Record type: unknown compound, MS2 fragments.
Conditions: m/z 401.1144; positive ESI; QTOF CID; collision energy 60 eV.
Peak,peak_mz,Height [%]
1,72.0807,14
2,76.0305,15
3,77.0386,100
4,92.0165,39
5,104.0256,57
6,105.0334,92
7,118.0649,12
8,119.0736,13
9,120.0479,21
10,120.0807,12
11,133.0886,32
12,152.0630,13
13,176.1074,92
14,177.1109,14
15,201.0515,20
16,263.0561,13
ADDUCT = [M+H]+
NEUTRAL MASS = 400.1068
FRAGMENTS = 105.0334 C7H5O+, 104.0256 C7H4O+, 77.0386 C6H5+
DIAGNOSTIC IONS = 105.0334 = benzoyl; 77.0386 = phenyl
FORMULA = C18H19F3N2O3S
SMILES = CCN(CC)S(=O)(=O)c1ccc(C(=O)Nc2cccc(C(F)(F)F)c2)cc1
